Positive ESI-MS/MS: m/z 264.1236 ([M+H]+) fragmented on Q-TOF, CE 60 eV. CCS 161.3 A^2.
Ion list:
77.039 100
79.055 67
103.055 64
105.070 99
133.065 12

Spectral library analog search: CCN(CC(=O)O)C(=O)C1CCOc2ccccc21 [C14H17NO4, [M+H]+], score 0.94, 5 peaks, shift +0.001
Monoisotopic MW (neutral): 263.1158
Formulas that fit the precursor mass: C7H17N7O2S (-0.5 ppm), C14H17NO4 (+2.1 ppm), C9H18ClN5O2 (+5.4 ppm), C12H14FN5O (-7.3 ppm), C5H16F3N7S (+8.8 ppm); 15 CHNOPSFCl formulas within 10 ppm
MolecularFormula: C14H17NO4
Assign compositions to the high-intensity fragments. 133.065 C9H9O+, 105.070 C8H9+, 103.055 C8H7+, 77.039 C6H5+
Do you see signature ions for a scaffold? 77.039 = phenyl
Hydrogen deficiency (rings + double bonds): 7
Canonical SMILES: C1(C(=O)O)OCCC1NC(=O)c1ccc(C)c(C)c1
